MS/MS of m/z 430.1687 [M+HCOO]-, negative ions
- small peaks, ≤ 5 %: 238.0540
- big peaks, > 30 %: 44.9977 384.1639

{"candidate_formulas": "C14H31N3O5S2 (0.0 ppm), C22H27NO3S (-1.7 ppm), C22H24FNO4 (+4.1 ppm); 39 CHNOPSFCl formulas within 5 ppm", "formula": "C22H27NO3S", "neutral_losses": "CH2O2 (formic acid from the adduct) to 384.1639", "smiles": "C1CCC1(C(=O)NC(C)c1ccc(S(=O)(=O)CC)cc1)c1cccc(C)c1", "instrument": "Orbitrap ID-X", "collision_energy": "NCE 15"}
